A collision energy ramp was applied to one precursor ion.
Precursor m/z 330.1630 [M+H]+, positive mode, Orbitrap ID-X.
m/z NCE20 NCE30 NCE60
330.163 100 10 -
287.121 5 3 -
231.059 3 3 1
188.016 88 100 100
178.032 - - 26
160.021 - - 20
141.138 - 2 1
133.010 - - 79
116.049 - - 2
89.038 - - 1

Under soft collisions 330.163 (C18H24N3OS+) leads; under hard collisions 188.016 (C10H6NOS+) leads.
Formula	C18H23N3OS
Smiles	CC(C)CN1CCN(C(=O)c2ccc(-c3cccs3)nc2)CC1
Name	1-(2-METHYLPROPYL)-4-[6-(THIOPHEN-2-YL)PYRIDINE-3-CARBONYL]PIPERAZINE
